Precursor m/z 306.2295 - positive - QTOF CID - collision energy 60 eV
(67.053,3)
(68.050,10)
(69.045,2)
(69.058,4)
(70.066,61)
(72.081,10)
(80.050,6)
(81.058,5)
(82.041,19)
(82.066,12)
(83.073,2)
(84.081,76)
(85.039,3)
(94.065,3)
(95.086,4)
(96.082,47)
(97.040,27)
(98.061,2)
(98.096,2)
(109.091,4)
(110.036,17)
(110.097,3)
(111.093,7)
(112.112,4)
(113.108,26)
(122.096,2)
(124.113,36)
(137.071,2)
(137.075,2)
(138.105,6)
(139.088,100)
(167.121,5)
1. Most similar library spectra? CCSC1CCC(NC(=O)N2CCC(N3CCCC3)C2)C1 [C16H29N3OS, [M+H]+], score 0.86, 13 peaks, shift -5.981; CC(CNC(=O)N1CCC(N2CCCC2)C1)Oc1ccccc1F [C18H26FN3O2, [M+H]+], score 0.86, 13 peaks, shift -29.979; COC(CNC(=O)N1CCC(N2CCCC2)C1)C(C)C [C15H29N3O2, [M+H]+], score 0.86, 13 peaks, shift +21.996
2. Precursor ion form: [M+H]+
3. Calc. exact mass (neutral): 305.2216
4. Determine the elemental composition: C16H27N5O
5. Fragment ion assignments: 139.088 C7H11N2O+, 124.113 C8H14N+, 96.082 C6H10N+, 84.081 C5H10N+, 70.066 C4H8N+
6. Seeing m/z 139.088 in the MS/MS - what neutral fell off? C9H17N3
7. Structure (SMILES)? c1nn(CC(C)C)cc1NC(=O)N1CCC(N2CCCC2)C1
